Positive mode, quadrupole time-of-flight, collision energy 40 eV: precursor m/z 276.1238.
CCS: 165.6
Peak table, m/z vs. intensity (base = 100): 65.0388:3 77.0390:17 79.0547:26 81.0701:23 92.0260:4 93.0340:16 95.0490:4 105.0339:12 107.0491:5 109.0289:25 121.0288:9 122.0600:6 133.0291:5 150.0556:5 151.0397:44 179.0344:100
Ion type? [M+H]+
Neutral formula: C15H17NO4
Top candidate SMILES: c1(OCC(=O)O)cccc(C(=O)NCC2CC=CC2)c1
